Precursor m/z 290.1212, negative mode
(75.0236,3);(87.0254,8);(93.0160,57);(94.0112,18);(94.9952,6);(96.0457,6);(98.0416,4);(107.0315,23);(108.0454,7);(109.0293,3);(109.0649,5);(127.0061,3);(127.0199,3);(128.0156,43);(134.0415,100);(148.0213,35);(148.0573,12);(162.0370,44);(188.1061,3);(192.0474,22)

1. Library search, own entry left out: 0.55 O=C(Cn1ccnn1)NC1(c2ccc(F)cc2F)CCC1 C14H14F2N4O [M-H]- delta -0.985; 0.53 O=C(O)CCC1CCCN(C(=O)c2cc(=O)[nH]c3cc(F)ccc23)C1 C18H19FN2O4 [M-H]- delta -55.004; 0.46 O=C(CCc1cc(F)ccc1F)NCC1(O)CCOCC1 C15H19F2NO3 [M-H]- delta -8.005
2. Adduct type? [M-H]-
3. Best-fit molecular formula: C13H19F2NO4
4. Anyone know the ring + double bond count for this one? 4
5. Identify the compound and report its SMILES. CC1(NC(=O)C(F)(F)C2(O)CCCCC2)CCOC1=O
6. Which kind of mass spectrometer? Bruker timsTOF Pro 2
7. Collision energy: 40 eV
8. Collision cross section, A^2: 162.0
